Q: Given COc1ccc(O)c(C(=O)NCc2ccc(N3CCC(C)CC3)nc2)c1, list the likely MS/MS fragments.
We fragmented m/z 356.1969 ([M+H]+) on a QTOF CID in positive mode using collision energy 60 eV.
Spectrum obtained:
Large (over 30%) at m/z 136.0875 [C7H10N3+] / 162.1034 [C9H12N3+] / 204.1504 [C12H18N3+] / 206.1659 [C12H20N3+].
Medium (5 to 30%) at m/z 107.0606 [C6H7N2+] / 119.0606 [C7H7N2+] / 120.0680 [C7H8N2+] / 124.0873 / 133.0766 [C8H9N2+] / 150.1033 [C8H12N3+] / 176.1190 [C10H14N3+] / 177.1392 [C11H17N2+] / 189.1392 [C12H17N2+] / 190.1465 [C12H18N2+].
Small (up to 5%) at m/z 92.0496 [C6H6N+] / 106.0653 [C7H8N+].
Collision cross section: 197.2
